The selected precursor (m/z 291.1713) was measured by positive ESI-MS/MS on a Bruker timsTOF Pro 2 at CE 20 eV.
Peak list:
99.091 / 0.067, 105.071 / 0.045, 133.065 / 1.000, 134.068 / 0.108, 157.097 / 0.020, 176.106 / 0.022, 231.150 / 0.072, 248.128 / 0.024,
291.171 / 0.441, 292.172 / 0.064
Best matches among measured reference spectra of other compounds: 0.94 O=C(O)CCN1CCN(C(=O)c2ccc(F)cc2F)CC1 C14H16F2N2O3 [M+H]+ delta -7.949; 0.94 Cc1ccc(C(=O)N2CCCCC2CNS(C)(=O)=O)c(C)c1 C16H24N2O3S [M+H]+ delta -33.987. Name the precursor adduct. [M+H]+. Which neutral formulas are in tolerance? C15H27ClO3 (-2.9 ppm), C16H22N2O3 (+3.4 ppm), C10H23N6O2P (+6.9 ppm), C16H25ClF2 (+9.4 ppm), C13H23F5O (-9.9 ppm); 16 CHNOPSFCl formulas within 10 ppm. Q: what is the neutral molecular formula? C16H22N2O3. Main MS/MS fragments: 231.150 C14H19N2O+, 133.065 C9H9O+, 99.091 C5H11N2+. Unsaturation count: 7. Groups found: carboxylic acid; amide; tertiary amine; benzene ring; piperazine. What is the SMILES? Cc1cc(C)cc(C(=O)N2CCN(CCC(=O)O)CC2)c1.
